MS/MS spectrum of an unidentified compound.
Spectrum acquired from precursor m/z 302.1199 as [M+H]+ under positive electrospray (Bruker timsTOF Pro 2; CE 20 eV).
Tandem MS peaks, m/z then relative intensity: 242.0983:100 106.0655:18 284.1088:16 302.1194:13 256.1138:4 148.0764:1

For [M+H]+ the neutral molecule weighs 302.1199 - 1.0073 = 301.1126.
Elemental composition C17H16FNO3 (+4.0 ppm, RDBE 10), picked from 38 formulas within 10 ppm.
Interpreting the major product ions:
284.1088 C17H15FNO2+, loss of water (H2O)
256.1138 C16H15FNO+, loss of formic acid (or H2O + CO) (CH2O2)
242.0983 C15H13FNO+, loss of acetic acid (C2H4O2)
106.0655 C7H8N+, loss of C10H9FO3
Substructures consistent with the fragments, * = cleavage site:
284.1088 *C(=O)CCc1ccc(NC(=O)Cc2cccc(F)c2)cc1
256.1138 *CCc1ccc(NC(=O)Cc2cccc(F)c2)cc1
242.0983 *Cc1ccc(NC(=O)Cc2cccc(F)c2)cc1
106.0655 *Cc1ccc(N*)cc1
Annotation: N(C(=O)Cc1cccc(F)c1)c1ccc(CCC(=O)O)cc1, C17H16FNO3
